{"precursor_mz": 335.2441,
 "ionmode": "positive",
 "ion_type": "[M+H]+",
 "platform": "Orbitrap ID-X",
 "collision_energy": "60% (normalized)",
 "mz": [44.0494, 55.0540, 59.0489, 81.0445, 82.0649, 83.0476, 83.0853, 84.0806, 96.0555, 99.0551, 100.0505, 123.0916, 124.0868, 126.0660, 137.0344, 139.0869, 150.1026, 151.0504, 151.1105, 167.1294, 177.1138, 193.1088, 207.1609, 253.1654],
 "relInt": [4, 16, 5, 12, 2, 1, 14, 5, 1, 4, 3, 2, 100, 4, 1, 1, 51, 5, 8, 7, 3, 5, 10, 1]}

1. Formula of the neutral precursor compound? C18H30N4O2
2. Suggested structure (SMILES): CCC(OC1CCCCC1)C(=O)NC(C)c1nnc2n1CCCC2
